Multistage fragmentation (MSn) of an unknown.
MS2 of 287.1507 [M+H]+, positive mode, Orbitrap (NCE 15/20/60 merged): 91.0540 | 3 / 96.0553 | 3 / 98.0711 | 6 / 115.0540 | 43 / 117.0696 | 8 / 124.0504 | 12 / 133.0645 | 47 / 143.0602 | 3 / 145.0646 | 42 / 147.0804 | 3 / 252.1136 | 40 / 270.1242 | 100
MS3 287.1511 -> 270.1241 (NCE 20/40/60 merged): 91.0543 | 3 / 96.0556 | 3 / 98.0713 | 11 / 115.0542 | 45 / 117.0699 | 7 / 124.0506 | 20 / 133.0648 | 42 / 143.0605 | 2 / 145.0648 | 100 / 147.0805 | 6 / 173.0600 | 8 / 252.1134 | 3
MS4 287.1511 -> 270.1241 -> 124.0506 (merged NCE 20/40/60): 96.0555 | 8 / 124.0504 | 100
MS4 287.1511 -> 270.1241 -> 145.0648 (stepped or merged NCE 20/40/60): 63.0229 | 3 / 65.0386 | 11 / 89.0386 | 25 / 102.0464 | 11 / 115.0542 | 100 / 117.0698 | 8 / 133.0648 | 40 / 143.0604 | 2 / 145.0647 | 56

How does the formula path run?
C15H19N4O2+ -(H3N)-> C15H16N3O2+ -(C10H10O)-> C5H6N3O+
C15H19N4O2+ -(H3N)-> C15H16N3O2+ -(C5H7N3O)-> C10H9O+
FORMULA	C15H18N4O2
SMILES	COc1cccc2c1CCC2(N)C(=O)Nc1ccn(C)n1
